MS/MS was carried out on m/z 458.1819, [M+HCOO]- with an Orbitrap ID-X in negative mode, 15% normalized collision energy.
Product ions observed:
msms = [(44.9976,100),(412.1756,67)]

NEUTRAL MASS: 413.1838
CANDIDATE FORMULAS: C23H27NO6 (-0.3 ppm), C18H34Cl2FN3S (+0.6 ppm), C18H36ClNO3S2 (+2.9 ppm); 48 CHNOPSFCl formulas within 5 ppm
FORMULA: C23H27NO6
FRAGMENTS: 412.1756 C23H26NO6-; 44.9976 CHO2-
SMILES: c1cc(C(O)CCNC(=O)C2(c3ccccc3OC)CCOCC2)cc2c1OCO2
